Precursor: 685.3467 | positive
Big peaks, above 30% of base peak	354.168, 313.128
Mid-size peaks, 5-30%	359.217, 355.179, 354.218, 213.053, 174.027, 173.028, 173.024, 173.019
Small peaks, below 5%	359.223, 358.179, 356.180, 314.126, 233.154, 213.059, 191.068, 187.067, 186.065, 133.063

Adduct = [2M+Na]+
Formula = C19H25NO4
Fragments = 354.168 C19H25NNaO4+, 213.053 C13H9O3+, 173.024 C10H5O3+
Smiles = C=CCOc1ccc(C(=O)N2CCOC(C3CCC3)C2)cc1OC
Instrument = Bruker timsTOF Pro 2
Collision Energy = 60 eV
Ccs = 277.9
